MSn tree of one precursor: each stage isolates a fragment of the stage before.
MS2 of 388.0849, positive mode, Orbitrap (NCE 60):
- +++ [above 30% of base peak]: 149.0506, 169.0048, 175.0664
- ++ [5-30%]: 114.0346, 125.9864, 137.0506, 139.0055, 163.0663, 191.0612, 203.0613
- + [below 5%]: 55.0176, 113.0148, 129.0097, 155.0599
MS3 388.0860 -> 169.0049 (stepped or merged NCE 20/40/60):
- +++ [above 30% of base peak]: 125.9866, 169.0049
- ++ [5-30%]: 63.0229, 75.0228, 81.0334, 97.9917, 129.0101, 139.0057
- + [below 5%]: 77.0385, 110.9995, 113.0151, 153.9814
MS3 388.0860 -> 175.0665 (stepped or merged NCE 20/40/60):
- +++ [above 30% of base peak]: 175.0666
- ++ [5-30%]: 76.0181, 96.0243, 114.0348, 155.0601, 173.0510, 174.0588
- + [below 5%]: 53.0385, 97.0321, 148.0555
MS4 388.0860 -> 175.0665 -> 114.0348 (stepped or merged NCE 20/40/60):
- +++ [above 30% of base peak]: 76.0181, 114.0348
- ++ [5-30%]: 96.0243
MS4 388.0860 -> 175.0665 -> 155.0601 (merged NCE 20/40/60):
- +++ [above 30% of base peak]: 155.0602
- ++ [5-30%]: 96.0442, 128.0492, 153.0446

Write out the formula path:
C19H16ClFN3O3+ -(C11H10FN3O)-> C8H6ClO2+
C19H16ClFN3O3+ -(C9H8ClNO3)-> C10H8FN2+ -(C2H4FN)-> C8H4N+
C19H16ClFN3O3+ -(C9H8ClNO3)-> C10H8FN2+ -(FH)-> C10H7N2+
What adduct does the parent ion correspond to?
[M+H]+
Which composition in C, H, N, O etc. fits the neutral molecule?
C19H15ClFN3O3
Please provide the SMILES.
COc1ccc(Cl)cc1C(=O)N1CCc2nc3ccc(F)cn3c(=O)c2C1
